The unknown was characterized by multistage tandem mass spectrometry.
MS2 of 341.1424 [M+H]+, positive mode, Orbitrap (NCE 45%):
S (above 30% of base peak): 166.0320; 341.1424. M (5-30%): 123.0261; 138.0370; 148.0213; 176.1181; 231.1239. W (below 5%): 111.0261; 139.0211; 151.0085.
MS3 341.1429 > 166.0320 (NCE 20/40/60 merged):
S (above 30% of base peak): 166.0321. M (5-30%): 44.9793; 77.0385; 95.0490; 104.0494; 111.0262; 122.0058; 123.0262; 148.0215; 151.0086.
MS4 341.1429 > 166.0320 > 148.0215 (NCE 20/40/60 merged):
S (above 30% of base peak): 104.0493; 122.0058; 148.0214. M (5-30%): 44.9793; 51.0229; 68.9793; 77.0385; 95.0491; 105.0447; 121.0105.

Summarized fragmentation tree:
C18H21N4OS+ -(C10H13N3)-> C8H8NOS+ -(H2O)-> C8H6NS+
Question: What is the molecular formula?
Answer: C18H20N4OS
Question: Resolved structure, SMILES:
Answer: CC(C)(C)c1cn2nc(C(=O)N3CCc4sccc4C3)ccc2n1
